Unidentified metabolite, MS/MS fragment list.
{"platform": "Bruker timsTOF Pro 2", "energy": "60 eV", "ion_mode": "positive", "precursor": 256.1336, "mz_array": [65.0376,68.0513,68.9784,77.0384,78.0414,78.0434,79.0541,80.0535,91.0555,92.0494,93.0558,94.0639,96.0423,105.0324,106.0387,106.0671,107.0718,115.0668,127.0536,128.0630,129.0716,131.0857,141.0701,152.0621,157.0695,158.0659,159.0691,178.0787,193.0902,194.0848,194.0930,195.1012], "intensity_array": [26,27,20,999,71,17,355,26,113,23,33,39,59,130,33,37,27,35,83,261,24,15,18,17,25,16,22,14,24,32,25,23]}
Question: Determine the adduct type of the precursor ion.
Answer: [M+H]+
Question: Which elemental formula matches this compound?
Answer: C16H17NO2
Question: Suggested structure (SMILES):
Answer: O=C(CCc1ccc(-c2ccccc2)o1)NC1CC1
